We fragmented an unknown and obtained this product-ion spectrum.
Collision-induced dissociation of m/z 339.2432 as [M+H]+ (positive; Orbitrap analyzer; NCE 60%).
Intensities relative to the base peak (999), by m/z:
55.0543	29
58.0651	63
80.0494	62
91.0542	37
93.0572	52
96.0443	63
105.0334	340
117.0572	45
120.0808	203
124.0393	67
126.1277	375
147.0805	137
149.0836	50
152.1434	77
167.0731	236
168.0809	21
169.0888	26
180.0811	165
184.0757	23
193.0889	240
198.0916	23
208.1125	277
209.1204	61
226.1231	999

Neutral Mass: 338.2358
Precursor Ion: C22H31N2O+
Fragments: 226.1231 C15H16NO+; 208.1125 C15H14N+; 193.0889 C14H11N+; 126.1277 C8H16N+; 105.0334 C7H5O+
Formula: C22H30N2O
Smiles: CC1CCCC(C)N1CCCC(O)(c1ccccc1)c1ccccn1
Name: Pirmenol
